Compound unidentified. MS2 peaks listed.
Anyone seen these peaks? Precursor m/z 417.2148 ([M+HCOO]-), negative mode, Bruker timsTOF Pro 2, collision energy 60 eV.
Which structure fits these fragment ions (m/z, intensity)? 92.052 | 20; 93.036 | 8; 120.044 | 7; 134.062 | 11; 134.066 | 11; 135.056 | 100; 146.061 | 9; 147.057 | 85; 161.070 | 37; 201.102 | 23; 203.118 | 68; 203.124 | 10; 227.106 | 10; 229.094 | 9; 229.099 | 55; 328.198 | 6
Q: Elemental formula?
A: C20H28N4O3
Q: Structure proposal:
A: CC1CCCN(C(=O)C2CCN(C(=O)c3cccc(NC(N)=O)c3)CC2)C1
Q: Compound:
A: {3-[4-(3-methylpiperidine-1-carbonyl)piperidine-1-carbonyl]phenyl}urea
